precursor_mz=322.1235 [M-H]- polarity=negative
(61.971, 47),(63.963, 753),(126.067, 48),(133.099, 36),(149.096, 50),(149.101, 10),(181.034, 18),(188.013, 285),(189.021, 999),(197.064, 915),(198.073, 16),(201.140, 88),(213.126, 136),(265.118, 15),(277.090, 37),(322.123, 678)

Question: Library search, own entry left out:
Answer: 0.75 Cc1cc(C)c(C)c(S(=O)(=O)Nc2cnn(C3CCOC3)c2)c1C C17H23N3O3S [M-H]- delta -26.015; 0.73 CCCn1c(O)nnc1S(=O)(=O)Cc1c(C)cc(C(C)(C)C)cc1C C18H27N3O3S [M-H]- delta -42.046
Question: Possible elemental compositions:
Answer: C9H20F3N3O6 (+1.1 ppm), C15H21N3O3S (+1.3 ppm), C13H23F2N3S2 (+2.0 ppm), C14H23ClFNO4 (+2.5 ppm); 42 CHNOPSFCl formulas within 10 ppm
Question: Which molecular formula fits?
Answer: C15H21N3O3S
Question: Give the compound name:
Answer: 2-tert-butyl-N-[1-(2-hydroxyethyl)-1H-pyrazol-4-yl]benzene-1-sulfonamide
Question: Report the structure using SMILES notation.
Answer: CC(C)(C)c1ccccc1S(=O)(=O)Nc1cnn(CCO)c1
Question: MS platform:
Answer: Bruker timsTOF Pro 2
Question: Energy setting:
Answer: 40 eV
Question: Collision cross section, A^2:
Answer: 175.3
